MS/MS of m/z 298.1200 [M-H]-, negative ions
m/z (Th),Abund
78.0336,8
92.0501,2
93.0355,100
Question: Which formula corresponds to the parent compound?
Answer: C16H17N3O3
Question: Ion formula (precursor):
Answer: C16H16N3O3-
Question: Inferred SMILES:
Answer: O=C(CNC(=O)COc1ccccc1)NCc1cccnc1
Question: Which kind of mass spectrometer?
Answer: Bruker timsTOF Pro 2
Question: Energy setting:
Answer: 60 eV
Question: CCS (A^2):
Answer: 170.3
